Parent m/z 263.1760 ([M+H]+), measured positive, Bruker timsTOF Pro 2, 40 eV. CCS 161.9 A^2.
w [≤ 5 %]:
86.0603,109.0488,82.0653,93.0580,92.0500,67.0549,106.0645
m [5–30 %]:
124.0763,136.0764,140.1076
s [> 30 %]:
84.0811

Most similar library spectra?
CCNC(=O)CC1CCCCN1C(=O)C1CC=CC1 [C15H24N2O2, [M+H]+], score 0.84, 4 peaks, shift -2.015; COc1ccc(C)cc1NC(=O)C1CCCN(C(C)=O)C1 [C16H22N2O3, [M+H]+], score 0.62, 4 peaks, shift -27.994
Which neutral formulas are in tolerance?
C15H22N2O2 (+2.3 ppm), C13H27O3P (-4.0 ppm), C14H27ClO2 (-4.7 ppm), C10H23ClN6 (+5.5 ppm); 7 CHNOPSFCl formulas within 10 ppm
Candidate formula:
C15H22N2O2
Which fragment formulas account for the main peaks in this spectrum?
140.1076 C8H14NO+, 136.0764 C8H10NO+, 124.0763 C7H10NO+, 86.0603 C4H8NO+, 84.0811 C5H10N+
Annotation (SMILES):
CCC(=O)N1CCC(Nc2cccc(OC)c2)CC1
What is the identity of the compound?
1-{4-[(3-methoxyphenyl)amino]piperidin-1-yl}propan-1-one
